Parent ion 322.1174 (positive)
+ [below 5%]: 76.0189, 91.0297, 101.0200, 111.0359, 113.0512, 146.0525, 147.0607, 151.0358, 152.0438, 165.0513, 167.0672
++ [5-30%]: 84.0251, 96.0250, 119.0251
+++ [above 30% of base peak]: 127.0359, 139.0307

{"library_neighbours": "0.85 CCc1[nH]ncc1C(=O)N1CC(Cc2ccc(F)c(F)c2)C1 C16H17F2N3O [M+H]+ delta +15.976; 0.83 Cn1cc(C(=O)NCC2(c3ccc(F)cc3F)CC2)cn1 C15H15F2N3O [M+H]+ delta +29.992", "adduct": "[M+H]+", "candidate_formulas": "C8H16ClF4N7 (+2.9 ppm), C16H14F3N3O (+3.8 ppm), C13H21ClFN3OS (+7.3 ppm); 51 CHNOPSFCl formulas within 10 ppm", "formula": "C16H14F3N3O", "precursor_ion": "C16H15F3N3O+", "fragments": "139.0307 C6H4FN2O+, 127.0359 C7H5F2+, 119.0251 C6H3N2O+", "smiles": "O=C(Nc1cncc(F)c1)N1CCCC1c1ccc(F)cc1F", "instrument": "Bruker timsTOF Pro 2", "collision_energy": "60 eV", "ccs": "172.9"}
